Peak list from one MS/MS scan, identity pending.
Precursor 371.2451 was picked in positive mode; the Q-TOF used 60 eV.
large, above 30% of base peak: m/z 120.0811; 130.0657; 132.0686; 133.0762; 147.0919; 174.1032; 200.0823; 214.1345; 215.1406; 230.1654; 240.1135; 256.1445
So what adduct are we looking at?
[M+H]+
Formula:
C21H30N4O2
Please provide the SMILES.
Cc1ccccc1-n1nc(C(C)(C)C)cc1NC(=O)NCC1CCC(O)C1
What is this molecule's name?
3-[3-tert-butyl-1-(2-methylphenyl)-1H-pyrazol-5-yl]-1-[(3-hydroxycyclopentyl)methyl]urea
